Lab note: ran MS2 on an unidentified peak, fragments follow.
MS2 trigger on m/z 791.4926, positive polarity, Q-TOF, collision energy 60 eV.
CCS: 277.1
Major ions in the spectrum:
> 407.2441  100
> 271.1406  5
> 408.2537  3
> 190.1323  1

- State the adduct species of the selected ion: [2M+Na]+
- Assigned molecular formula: C22H32N4O2
- Structure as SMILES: CCC(C)C(NC(=O)c1ccccc1)C(=O)N(C)Cc1cc(C(C)(C)C)[nH]n1
